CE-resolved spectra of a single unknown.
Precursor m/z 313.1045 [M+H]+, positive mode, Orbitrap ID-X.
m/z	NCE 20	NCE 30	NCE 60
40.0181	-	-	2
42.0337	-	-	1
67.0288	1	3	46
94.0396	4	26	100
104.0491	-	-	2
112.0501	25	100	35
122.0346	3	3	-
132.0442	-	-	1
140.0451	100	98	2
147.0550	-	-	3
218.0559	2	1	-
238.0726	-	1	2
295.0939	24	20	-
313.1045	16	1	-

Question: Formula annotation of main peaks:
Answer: 295.0939 C14H11N6O2+, 94.0396 C4H4N3+
Question: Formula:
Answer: C14H12N6O3
Question: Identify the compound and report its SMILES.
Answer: Nc1nccnc1C(=O)Nc1cccc(N2C(=O)CNC2=O)c1
